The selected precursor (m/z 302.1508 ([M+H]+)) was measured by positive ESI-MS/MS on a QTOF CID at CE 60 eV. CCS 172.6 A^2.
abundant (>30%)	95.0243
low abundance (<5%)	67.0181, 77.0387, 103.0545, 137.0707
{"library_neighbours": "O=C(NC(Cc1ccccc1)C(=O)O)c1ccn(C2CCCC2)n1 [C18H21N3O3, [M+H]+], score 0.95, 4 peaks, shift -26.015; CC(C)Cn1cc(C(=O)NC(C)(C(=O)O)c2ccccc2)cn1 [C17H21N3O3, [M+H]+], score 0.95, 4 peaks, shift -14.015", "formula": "C16H19N3O3", "groups": "carboxylic acid, amide, benzene ring, pyrazole", "smiles": "CC(C)n1ccc(C(=O)Nc2cccc(CCC(=O)O)c2)n1"}
